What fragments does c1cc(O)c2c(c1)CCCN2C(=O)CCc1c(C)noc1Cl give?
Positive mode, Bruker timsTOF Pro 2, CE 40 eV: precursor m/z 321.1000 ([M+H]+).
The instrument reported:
75.9954 (318, C2H3ClN+), 102.0109 (153, C4H5ClN+), 112.0401 (187), 122.0604 (999, C7H8NO+), 130.0058 (652, C5H5ClNO+), 146.0608 (131, C9H8NO+), 148.0762 (188, C9H10NO+), 149.0836 (153), 150.0916 (954, C9H12NO+), 158.0605 (106, C10H8NO+), 174.0914 (147, C11H12NO+), 186.0917 (349, C12H12NO+)
Collision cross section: 167.0
